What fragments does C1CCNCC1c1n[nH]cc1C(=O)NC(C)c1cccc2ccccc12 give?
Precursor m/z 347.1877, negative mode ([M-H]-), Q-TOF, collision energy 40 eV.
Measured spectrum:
150.103: 999 = C8H12N3-
347.188: 196 = C21H23N4O-
81.046: 109 = C4H5N2-
148.088: 23 = C8H10N3-
Collision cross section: 195.4
